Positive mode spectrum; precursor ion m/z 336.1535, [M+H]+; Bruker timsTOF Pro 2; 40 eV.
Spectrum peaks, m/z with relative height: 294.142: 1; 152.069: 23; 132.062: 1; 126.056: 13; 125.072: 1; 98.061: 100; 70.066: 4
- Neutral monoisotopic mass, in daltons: 335.1457
- Major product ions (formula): 152.069 C6H9F3N+, 98.061 C5H8NO+, 70.066 C4H8N+
- Neutral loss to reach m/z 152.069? C8H12N2O3
- What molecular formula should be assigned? C14H20F3N3O3
- Does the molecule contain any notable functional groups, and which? amide, lactam, piperidine, trifluoromethyl
- 2D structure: CC(=O)N1CC(NC(=O)CN2CCCC2=O)CCC1C(F)(F)F
